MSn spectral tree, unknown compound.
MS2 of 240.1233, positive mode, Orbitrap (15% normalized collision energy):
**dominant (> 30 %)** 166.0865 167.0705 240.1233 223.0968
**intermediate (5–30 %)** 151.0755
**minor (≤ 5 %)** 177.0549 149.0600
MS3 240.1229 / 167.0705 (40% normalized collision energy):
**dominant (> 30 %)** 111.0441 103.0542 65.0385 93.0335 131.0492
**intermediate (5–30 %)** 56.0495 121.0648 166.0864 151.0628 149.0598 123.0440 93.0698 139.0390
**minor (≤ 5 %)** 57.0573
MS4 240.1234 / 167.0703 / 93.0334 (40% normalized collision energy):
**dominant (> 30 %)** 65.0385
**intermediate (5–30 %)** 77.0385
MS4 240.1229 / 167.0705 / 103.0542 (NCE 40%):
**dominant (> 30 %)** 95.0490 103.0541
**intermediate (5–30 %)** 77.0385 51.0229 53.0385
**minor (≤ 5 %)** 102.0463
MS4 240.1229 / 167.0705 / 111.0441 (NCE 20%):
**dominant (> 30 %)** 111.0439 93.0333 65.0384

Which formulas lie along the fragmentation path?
C12H18NO4+, minus C3H7NO gives C9H11O3+, minus C3H6O2 gives C6H5O+
C12H18NO4+, minus C3H7NO gives C9H11O3+, minus CH4O3 gives C8H7+
C12H18NO4+, minus C3H7NO gives C9H11O3+, minus C3H4O gives C6H7O2+
Adduct: [M+H]+
Formula: C12H17NO4
Class: Benzenoids > Benzene and substituted derivatives > Phenethylamines
Name: Methyldopate
Smiles: CCOC(=O)C(C)(N)Cc1ccc(O)c(O)c1
